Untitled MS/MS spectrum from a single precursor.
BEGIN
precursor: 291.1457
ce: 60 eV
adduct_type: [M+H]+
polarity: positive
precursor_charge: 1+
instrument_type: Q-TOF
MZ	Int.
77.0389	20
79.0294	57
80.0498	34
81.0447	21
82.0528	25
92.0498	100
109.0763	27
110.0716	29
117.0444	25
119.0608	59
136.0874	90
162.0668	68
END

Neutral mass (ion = [M+H]+): 291.1457 - 1.0073 = 290.1384 Da.
Accurate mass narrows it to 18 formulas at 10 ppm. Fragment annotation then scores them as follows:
C14H18N4O3 +1.8 ppm, 96%
C11H19FN4O4 -2.1 ppm, 73%
C12H20F2N4S +2.6 ppm, 83%
C8H19N8O2P +5.4 ppm, 83%
C12H15FN8 -6.7 ppm, 88%
Top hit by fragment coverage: C14H18N4O3 [+1.8 ppm, RDBE 8]
Observed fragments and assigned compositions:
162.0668 C8H8N3O+, loss of C6H11NO2
136.0874 C7H10N3+, loss of C7H9NO3
119.0608 C7H7N2+, loss of C7H12N2O3
117.0444 C7H5N2+, loss of C7H14N2O3
81.0447 C4H5N2+, loss of C10H14N2O3
80.0498 C5H6N+, loss of C9H13N3O3
79.0294 C4H3N2+, loss of C10H16N2O3
Here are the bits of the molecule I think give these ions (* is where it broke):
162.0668 *C(=O)Nc1ccc(C2CC2)nn1
136.0874 *Nc1ccc(C2CC2)nn1
119.0608 *c1ccc(C2CC2)nn1
117.0444 *c1ccc(C2CC2)nn1
Correct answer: O=C(NCCOC(=O)C1CC1)Nc1ccc(C2CC2)nn1 with formula C14H18N4O3
